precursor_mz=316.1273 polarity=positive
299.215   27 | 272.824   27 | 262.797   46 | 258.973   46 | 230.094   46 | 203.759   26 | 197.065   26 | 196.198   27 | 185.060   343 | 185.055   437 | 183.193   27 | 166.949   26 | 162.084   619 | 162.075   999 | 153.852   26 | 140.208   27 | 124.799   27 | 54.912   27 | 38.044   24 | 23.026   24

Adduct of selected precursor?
[M+H]+
Write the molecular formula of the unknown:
C14H16F3N3O2
Notes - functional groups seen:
amide, urea, benzene ring, trifluoromethyl
Elucidated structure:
C(C)(NC(N)=O)C(=O)NC1CC1c1ccccc1C(F)(F)F
MS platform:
Bruker timsTOF Pro 2
Collision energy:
40 eV
Collision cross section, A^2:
238.5
